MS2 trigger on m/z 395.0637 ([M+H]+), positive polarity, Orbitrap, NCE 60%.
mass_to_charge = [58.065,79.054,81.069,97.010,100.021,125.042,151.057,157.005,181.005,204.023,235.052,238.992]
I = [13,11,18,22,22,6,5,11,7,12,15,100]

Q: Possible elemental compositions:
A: C11H16ClN6O6P (+1.7 ppm), C12H24Cl2N2O4S2 (+2.5 ppm), C18H19ClN2O2S2 (-3.1 ppm), C11H20Cl2N2O9 (+4.7 ppm); 116 CHNOPSFCl formulas within 5 ppm
Q: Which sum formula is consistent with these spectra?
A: C18H19ClN2O2S2
Q: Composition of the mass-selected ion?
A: C18H20ClN2O2S2+
Q: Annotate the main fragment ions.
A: 238.992 C11H8ClO2S+, 235.052 C13H12ClO2+, 157.005 C7H6ClO2+, 100.021 C4H6NS+, 97.010 C5H5S+, 81.069 C6H9+, 79.054 C6H7+, 58.065 C3H8N+
Q: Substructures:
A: phenol, benzene ring, thiophene, aryl chloride
Q: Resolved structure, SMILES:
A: CC1(C)CC2(CC(c3cccs3)c3cc(Cl)c(O)cc3O2)NC(=S)N1
